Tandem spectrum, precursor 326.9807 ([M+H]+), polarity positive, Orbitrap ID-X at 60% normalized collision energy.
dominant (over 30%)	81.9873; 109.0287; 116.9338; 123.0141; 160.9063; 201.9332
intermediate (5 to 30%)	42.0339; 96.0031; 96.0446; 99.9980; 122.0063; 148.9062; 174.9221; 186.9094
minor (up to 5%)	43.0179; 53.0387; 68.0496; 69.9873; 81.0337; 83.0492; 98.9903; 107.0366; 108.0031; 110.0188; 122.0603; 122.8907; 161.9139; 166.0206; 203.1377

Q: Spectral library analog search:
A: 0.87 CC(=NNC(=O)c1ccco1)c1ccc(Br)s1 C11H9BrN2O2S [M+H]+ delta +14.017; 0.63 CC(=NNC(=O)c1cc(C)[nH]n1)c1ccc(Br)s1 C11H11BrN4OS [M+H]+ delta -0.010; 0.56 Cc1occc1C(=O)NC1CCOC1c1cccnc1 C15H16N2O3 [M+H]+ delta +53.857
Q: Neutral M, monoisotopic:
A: 325.9725
Q: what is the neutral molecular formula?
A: C12H11BrN2O2S
Q: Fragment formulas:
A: 201.9332 C6H5BrNS+; 109.0287 C6H5O2+; 81.9873 C4H2S+
Q: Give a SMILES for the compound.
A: CC(=NNC(=O)c1ccoc1C)c1ccc(Br)s1
